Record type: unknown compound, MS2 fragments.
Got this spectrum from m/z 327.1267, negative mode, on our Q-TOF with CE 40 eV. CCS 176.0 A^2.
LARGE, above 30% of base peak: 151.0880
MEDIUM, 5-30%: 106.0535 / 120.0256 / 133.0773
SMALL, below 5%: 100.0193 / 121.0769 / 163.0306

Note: [M-H]- assumed; M = 327.1267 + 1.0073 = 328.1340 Da.
formula_candidates=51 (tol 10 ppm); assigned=C17H17FN4O2; error=+1.3 ppm; rdbe=11
Diagnostic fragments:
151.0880 C8H11N2O-, loss of C9H5FN2O
133.0773 C8H9N2-, loss of C9H7FN2O2
121.0769 C7H9N2-, loss of C10H7FN2O2
120.0256 C7H3FN-, loss of C10H13N3O2
106.0535 C6H6N2-, loss of C11H10FN2O2
Output: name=3-cyano-4-fluoro-N-{[(2R,3S)-2-(1H-pyrazol-4-yl)oxan-3-yl]methyl}benzamide; formula=C17H17FN4O2; smiles=C1COC(c2cn[nH]c2)C(CNC(=O)c2ccc(F)c(C#N)c2)C1
